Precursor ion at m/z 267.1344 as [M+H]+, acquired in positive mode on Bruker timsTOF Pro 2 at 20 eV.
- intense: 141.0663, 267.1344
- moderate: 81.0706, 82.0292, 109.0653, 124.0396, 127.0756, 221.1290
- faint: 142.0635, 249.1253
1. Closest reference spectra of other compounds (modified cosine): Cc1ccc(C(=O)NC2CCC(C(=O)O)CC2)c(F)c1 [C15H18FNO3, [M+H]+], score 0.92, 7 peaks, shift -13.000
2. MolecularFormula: C13H18N2O4
3. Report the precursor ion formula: C13H19N2O4+
4. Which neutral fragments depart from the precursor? H2O (water) to 249.1253; CH2O2 (formic acid (or H2O + CO)) to 221.1290
5. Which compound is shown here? 4-(3,5-dimethyl-1,2-oxazole-4-amido)cyclohexane-1-carboxylic acid
6. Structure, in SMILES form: Cc1noc(C)c1C(=O)NC1CCC(C(=O)O)CC1
